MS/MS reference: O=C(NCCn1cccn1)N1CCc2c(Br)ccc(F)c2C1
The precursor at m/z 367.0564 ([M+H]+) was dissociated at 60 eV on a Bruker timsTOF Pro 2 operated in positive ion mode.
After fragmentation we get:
strong (>30%): 95.061 [C5H7N2+] 134.053 [C9H7F+] 138.067 [C6H8N3O+] 177.059
medium (5-30%): 68.050 [C4H6N+] 69.046 [C3H5N2+] 70.029 [C3H4NO+] 99.056 [C4H7N2O+] 122.053 [C8H7F+] 133.045 [C9H6F+] 148.056 [C9H7FN+] 149.064 [C9H8FN+] 150.048 150.072 [C9H9FN+] 151.080 [C9H10FN+] 159.048 [C10H6FN+] 176.051 [C10H7FNO+] 229.997 [C9H10BrFN+] 299.020 [C12H13BrFN2O+]
weak (<5%): 200.971 [C8H7BrF+]
